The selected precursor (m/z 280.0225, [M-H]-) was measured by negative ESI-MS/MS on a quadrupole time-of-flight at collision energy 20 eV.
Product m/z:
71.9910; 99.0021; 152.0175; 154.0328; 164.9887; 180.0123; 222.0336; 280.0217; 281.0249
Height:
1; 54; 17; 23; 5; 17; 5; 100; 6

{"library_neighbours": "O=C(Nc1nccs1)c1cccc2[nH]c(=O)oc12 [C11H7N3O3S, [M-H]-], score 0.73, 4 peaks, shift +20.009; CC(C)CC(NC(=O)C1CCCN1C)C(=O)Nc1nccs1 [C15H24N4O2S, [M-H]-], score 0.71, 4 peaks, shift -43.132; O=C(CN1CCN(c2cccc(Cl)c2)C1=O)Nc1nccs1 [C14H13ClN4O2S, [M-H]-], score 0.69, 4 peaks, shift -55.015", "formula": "C11H11N3O2S2", "smiles": "CN(CC(=O)Nc1nccs1)C(=O)c1ccsc1", "name": "2-[N-methyl-1-(thiophen-3-yl)formamido]-N-(1,3-thiazol-2-yl)acetamide"}
